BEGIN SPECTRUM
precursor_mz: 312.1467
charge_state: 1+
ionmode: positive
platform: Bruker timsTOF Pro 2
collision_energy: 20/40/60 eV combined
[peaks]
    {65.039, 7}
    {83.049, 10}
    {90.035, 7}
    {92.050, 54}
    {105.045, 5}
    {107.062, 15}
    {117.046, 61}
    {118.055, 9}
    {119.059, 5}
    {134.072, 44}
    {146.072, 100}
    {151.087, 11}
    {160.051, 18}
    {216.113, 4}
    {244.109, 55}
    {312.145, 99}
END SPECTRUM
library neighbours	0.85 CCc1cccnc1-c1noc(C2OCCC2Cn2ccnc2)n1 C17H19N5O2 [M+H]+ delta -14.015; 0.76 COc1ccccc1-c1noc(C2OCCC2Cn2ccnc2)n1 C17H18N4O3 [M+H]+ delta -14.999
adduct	[M+H]+
formula	C16H17N5O2
fragments	244.109 C13H14N3O2+, 146.072 C8H8N3+, 134.072 C7H8N3+, 117.046 C7H5N2+, 92.050 C6H6N+
rdbe	11
smiles	Cc1ncccc1-c1noc(C2OCCC2Cn2ccnc2)n1
